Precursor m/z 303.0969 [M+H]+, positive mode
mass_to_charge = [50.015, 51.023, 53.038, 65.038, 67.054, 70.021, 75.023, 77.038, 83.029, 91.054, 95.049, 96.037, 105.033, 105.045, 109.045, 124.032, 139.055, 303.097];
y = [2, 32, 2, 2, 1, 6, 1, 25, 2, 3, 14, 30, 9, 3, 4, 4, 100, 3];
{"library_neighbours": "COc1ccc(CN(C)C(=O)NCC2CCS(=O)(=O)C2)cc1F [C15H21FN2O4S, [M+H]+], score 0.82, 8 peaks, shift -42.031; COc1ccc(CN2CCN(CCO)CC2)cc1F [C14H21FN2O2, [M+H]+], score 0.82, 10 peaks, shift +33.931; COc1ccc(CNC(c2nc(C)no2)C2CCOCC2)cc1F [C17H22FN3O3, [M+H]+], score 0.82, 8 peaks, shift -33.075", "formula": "C16H15FN2OS", "fragments": "139.055 C8H8FO+, 124.032 C7H5FO+, 105.033 C7H5O+, 96.037 C6H5F+, 77.038 C6H5+", "diagnostic_ions": "109.045 = fluorobenzyl; 91.054 = benzyl/tropylium; 77.038 = phenyl", "groups": "methoxy, thioether, benzene ring, imidazole, aryl fluoride", "smiles": "COc1ccc(CSc2nc3ccccc3n2C)cc1F", "instrument": "Orbitrap ID-X, MSn scans merged into one pseudo-MS2", "collision_energy": "merged NCE 15/20/40/60"}
